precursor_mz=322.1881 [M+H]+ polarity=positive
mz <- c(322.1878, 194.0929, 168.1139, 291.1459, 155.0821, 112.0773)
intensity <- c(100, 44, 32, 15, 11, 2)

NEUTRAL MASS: 321.1801
CANDIDATE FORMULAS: C15H23N5O3 (+2.3 ppm), C13H28N3O4P (-2.9 ppm), C14H28ClN3O3 (-3.4 ppm), C10H24ClN9O (+4.9 ppm), C15H26ClF2N3 (+7.8 ppm); 17 CHNOPSFCl formulas within 10 ppm
FORMULA: C15H23N5O3
FRAGMENTS: 291.1459 C14H19N4O3+; 194.0929 C9H12N3O2+; 168.1139 C8H14N3O+
SMILES: Cc1noc(C2CCN(C(=O)NC3CCC(=O)N(C)C3)CC2)n1
INSTRUMENT: Bruker timsTOF Pro 2
COLLISION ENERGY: 20 eV
CCS: 167.9
